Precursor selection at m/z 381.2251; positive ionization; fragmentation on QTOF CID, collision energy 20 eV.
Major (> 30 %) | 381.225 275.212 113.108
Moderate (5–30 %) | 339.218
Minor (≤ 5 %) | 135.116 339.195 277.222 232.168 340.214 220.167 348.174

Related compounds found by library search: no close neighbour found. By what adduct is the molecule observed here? [M+Na]+. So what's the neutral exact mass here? 358.2369. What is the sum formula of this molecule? C20H30N4O2. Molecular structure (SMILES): Cc1nc(CN2CCCN(C(=O)C3C4CC5CC(C4)CC3C5)CC2)no1.
